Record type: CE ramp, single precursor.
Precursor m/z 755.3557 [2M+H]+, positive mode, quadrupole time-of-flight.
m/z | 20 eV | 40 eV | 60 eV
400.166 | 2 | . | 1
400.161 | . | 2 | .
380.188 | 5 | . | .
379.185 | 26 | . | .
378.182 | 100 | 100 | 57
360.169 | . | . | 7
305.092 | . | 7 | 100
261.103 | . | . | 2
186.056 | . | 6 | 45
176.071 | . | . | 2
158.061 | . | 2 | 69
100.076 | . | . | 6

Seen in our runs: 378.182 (C22H24N3O3+) tops the low-energy scan, 305.092 (C18H13N2O3+) tops the high-energy scan.
FRAGMENTS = 378.182 C22H24N3O3+; 305.092 C18H13N2O3+; 186.056 C11H8NO2+; 158.061 C10H8NO+
FORMULA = C22H23N3O3
SMILES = CCN(CC)C(=O)c1ccc(NC(=O)c2ccc3cc(OC)ccc3n2)cc1
NAME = N-[4-(diethylcarbamoyl)phenyl]-6-methoxyquinoline-2-carboxamide
